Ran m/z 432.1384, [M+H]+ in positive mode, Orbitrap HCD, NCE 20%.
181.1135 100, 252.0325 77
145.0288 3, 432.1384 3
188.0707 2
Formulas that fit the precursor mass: C14H30N3O6PS2 (-0.6 ppm), C21H22FN3O4S (-0.9 ppm), C17H31Cl2NO5S (+2.6 ppm), C15H24ClF6NO4 (+3.1 ppm), C17H29F3NO2PS2 (-4.2 ppm); 108 CHNOPSFCl formulas within 5 ppm
Elemental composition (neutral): C21H22FN3O4S
Assigned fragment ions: 252.0325 C11H10NO4S+, 181.1135 C10H14FN2+, 145.0288 C9H5O2+
Which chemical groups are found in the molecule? amide, aniline nitrogen, sulfonamide, benzene ring, piperazine, furan, aryl fluoride
Which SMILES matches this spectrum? C1CN(c2ccccc2F)CCN1S(=O)(=O)CCNC(=O)c1cc2ccccc2o1
